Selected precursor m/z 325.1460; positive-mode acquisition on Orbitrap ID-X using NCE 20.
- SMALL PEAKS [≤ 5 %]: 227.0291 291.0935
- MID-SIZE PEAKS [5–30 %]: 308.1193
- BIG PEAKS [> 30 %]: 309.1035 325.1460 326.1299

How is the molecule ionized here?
[M+H]+
Assigned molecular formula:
C18H17FN4O
What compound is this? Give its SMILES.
NC(=O)c1cccc2[nH]c(-c3ccc(C4CCCN4)cc3F)nc12
